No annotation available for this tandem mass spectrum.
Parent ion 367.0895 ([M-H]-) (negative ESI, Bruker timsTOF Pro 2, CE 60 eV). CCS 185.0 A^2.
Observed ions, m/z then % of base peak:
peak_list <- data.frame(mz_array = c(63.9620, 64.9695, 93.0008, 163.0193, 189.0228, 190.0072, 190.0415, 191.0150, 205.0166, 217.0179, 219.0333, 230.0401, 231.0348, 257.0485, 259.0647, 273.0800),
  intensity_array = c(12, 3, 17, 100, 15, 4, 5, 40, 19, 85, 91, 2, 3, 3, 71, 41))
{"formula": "C17H21ClN2O3S", "smiles": "CCS(=O)(=O)C1CCN(C(=O)c2c(C)[nH]c3ccc(Cl)cc23)CC1"}
